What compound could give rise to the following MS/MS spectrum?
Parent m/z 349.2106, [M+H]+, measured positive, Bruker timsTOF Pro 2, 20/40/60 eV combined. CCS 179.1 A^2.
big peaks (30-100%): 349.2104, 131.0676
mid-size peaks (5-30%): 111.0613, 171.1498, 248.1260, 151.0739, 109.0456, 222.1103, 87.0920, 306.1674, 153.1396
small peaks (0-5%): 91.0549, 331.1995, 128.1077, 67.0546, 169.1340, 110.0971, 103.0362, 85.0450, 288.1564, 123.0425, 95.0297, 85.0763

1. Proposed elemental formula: C17H27F3N2O2
2. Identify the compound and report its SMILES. O=C(C1CCCCC1C(F)(F)F)N1CCN(C2CCCC2O)CC1
